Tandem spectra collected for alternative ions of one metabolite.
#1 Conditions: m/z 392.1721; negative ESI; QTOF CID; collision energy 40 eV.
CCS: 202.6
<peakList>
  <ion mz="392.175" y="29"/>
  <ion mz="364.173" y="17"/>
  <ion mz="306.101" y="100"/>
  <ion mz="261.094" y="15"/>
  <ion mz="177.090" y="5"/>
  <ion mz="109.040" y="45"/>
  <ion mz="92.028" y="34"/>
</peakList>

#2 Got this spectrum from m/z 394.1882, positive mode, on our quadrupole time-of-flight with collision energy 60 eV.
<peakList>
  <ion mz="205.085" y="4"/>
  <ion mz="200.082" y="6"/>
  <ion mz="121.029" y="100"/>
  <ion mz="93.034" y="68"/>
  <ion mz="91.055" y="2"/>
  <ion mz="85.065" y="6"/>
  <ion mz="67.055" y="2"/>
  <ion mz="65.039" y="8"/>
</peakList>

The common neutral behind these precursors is 393.1794 from 392.1721 as [M-H]-, 393.1809 from 394.1882 as [M+H]+.
What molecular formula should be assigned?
C21H23N5O3
Assigned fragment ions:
from the [M+H]+ precursor, 200.082 C11H10N3O+; 121.029 C7H5O2+; 93.034 C6H5O+; 85.065 C5H9O+; 65.039 C5H5+
Annotated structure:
Cc1ccc(-n2nc(C)cc2NC(=O)c2cccc(OCC3CCCO3)c2)nn1
